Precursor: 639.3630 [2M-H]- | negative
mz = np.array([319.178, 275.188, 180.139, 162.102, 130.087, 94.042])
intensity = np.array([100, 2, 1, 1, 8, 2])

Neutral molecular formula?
C16H24N4O3
Give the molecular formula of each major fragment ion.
319.178 C16H23N4O3-, 130.087 C6H12NO2-
SMILES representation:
c1nccnc1N1CCC(C(=O)NC(CC(C)C)C(=O)O)CC1
MS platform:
Bruker timsTOF Pro 2
Which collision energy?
40 eV
CCS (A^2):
265.5
